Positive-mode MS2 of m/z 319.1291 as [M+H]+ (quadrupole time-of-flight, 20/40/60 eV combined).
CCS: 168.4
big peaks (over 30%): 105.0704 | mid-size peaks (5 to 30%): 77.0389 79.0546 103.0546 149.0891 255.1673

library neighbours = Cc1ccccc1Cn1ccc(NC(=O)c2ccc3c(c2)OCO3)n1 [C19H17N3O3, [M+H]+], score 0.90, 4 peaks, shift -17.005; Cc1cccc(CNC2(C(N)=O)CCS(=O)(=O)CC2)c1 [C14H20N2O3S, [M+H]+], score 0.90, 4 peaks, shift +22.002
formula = C14H20F2N2O2S
fragments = 105.0704 C8H9+; 79.0546 C6H7+; 77.0389 C6H5+
rdbe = 5
groups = tertiary amine; sulfonamide; benzene ring; piperazine
smiles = O=S(=O)(Cc1ccccc1C)N1CCN(CC(F)F)CC1
